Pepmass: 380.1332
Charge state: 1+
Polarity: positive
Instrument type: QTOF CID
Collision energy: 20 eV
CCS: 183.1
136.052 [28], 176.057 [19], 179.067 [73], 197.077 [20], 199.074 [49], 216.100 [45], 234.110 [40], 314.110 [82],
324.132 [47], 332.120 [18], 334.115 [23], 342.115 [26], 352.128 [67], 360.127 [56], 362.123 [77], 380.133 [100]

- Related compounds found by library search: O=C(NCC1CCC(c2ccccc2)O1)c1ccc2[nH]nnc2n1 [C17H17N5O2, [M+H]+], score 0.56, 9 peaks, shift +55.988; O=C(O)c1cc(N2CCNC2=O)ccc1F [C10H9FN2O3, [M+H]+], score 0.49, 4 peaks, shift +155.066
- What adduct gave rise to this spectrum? [M+H]+
- Mass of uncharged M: 379.1256
- Which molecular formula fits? C17H16F3N5O2
- Note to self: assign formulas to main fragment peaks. 362.123 C17H15F3N5O+; 360.127 C17H16F2N5O2+; 342.115 C17H14F2N5O+; 234.110 C11H15F3NO+; 216.100 C11H13F3N+; 199.074 C11H10F3+; 197.077 C11H11F2O+; 179.067 C11H9F2+
- Characteristic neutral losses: H2O (water) to 362.123; FH (hydrogen fluoride) to 360.127
- Candidate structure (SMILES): FC(F)(F)c1ccc(CC(CO)CNC(=O)c2ccc3[nH]nnc3n2)cc1
